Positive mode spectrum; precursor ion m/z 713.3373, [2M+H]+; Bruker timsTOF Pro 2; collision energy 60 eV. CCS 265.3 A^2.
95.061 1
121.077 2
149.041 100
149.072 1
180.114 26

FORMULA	C19H21FN4O2
SMILES	c1(F)ccc2oc(CNCC3CC(=O)N(C)C3c3cnn(C)c3)cc2c1
